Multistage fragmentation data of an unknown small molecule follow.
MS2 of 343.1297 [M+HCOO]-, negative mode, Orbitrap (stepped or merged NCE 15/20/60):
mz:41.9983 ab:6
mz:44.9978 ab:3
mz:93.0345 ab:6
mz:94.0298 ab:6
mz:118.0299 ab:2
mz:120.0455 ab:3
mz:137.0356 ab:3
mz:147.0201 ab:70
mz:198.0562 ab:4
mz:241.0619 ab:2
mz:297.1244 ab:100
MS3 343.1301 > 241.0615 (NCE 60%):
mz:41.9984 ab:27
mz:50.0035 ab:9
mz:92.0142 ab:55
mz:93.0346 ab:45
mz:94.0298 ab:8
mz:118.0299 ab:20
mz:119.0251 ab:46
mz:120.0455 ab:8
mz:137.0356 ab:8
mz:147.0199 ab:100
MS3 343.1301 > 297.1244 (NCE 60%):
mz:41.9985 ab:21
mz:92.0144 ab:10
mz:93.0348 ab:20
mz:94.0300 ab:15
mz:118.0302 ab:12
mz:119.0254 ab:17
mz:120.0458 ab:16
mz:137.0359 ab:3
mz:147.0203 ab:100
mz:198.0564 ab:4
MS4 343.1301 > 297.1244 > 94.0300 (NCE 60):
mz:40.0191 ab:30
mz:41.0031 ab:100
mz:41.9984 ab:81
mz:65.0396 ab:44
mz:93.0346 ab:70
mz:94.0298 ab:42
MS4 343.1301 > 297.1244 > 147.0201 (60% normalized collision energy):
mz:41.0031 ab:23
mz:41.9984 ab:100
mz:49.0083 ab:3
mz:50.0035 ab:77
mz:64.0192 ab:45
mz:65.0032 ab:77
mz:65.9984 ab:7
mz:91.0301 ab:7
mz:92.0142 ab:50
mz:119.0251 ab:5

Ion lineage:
C18H19N2O5- -(C5H10O2)-> C13H9N2O3-
C18H19N2O5- -(CH2O2)-> C17H17N2O3- -(C12H13NO2)-> C5H4NO-
C18H19N2O5- -(CH2O2)-> C17H17N2O3- -(C10H14O)-> C7H3N2O2-
From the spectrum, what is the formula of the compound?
C17H18N2O3
Give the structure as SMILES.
CC1(C)CC(NC(=O)c2cc[nH]c(=O)c2)c2ccccc2O1
